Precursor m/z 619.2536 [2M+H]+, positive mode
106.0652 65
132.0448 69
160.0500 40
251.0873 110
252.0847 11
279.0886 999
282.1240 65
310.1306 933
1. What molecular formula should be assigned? C16H15N5O2
2. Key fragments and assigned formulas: 310.1306 C16H16N5O2+, 279.0886 C15H11N4O2+, 160.0500 C8H6N3O+, 132.0448 C8H6NO+, 106.0652 C7H8N+
3. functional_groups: amide, benzene ring
4. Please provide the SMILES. CNC(=O)c1cccc(NC(=O)c2ccc3c(c2)nnn3C)c1
5. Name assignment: 1-methyl-N-[3-(methylcarbamoyl)phenyl]-1H-1,2,3-benzotriazole-5-carboxamide
6. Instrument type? Bruker timsTOF Pro 2
7. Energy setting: 20/40/60 eV combined
8. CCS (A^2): 242.3
